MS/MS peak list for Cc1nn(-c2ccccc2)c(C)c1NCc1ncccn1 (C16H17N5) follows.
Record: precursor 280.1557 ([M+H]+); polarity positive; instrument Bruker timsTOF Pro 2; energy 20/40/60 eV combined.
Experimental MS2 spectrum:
medium: 102.0466 104.0495 169.0762 [C11H9N2+] 171.0897 200.1189 [C12H14N3+]
strong: 77.0382 [C6H5+] 118.0653 145.0762 186.1030 [C11H12N3+] 187.1080 280.1559 [C16H18N5+]
CCS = 166.5
